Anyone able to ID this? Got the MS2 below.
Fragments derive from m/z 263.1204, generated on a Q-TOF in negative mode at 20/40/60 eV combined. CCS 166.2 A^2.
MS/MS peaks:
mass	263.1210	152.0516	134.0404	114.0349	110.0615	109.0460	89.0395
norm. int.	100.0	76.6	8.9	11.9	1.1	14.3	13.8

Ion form [M-H]-; neutral M computed as 263.1204 + 1.0073 = 264.1277.
Mass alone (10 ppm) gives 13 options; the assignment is C14H17FN2O2, error +1.0 ppm, RDBE 7.
So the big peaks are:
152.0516 C8H7FNO-, loss of C6H9NO
134.0404 C8H5FN-, loss of C6H11NO2
114.0349 C8H4N-, loss of C6H12FNO2
109.0460 C7H6F-, loss of C7H10N2O2
89.0395 C7H5-, loss of C7H11FN2O2
Q: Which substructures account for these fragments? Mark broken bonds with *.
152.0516 *NC(=O)c1ccc(C)c(F)c1
109.0460 *c1ccc(C)c(F)c1
89.0395 *c1ccc(C)c(*)c1
Identified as CCN1CC(NC(=O)c2ccc(C)c(F)c2)CC1=O (molecular formula C14H17FN2O2).
